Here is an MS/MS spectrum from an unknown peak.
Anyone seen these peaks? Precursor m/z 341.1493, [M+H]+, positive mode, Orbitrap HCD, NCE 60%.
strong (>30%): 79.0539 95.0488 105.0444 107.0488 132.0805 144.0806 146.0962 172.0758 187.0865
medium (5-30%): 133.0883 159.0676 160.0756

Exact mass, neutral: 340.1423
Molecular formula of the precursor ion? C19H21N2O4+
Write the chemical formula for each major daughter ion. 107.0488 C7H7O+, 95.0488 C6H7O+, 79.0539 C6H7+
Formula: C19H20N2O4
What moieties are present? amide; methoxy; carbamate; benzene ring
Suggested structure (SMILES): COC(=O)N1CCc2ccc(NC(=O)COc3ccccc3)cc2C1
